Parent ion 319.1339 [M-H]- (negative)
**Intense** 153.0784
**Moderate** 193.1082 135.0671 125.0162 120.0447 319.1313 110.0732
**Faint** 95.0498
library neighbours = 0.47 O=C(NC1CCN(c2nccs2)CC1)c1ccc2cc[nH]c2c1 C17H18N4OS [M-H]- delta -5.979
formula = C16H21ClN4O
fragments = 193.1082 C9H13N4O-; 153.0784 C6H9N4O-; 135.0671 C6H7N4-; 125.0162 C7H6Cl-; 110.0732 C5H8N3-
smiles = CCC(Cc1ccc(Cl)cc1)NC(=O)c1c(C)nn(C)c1N
name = 5-amino-N-[1-(4-chlorophenyl)butan-2-yl]-1,3-dimethyl-1H-pyrazole-4-carboxamide
instrument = Bruker timsTOF Pro 2
collision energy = stepped 20/40/60 eV
ccs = 180.4
